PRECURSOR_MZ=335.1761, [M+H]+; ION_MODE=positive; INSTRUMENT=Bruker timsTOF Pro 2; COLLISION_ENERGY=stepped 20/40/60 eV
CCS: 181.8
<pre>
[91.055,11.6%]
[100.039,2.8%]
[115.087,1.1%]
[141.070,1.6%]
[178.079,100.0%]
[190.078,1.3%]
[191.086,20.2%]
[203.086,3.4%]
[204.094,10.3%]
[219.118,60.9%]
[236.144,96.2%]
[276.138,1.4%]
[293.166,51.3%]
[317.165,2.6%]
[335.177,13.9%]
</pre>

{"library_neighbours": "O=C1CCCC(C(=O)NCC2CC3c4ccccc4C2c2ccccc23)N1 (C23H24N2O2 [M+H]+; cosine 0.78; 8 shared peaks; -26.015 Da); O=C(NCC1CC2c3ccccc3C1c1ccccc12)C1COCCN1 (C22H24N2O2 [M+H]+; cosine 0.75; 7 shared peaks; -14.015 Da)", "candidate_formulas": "C21H22N2O2 (+2.1 ppm), C20H27ClO2 (-3.4 ppm), C15H27ClN2O4 (+8.6 ppm); 39 CHNOPSFCl formulas within 10 ppm", "formula": "C21H22N2O2", "smiles": "CC(=O)NCC(=O)NCC1CC2c3ccccc3C1c1ccccc12"}
